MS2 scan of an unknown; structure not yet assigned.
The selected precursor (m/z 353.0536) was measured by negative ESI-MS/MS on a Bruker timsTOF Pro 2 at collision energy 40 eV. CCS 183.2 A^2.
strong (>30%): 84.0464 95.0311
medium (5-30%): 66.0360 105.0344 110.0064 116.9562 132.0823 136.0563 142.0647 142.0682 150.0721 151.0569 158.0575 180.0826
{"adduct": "[M-H]-", "precursor_ion": "C16H15ClFN2O2S-", "fragments": "150.0721 C9H9FN-, 95.0311 C6H4F-, 84.0464 C4H6NO-", "formula": "C16H16ClFN2O2S", "rdbe": "9", "smiles": "O=C(NCc1ccc(Cl)s1)N1CCOC(c2ccccc2F)C1"}
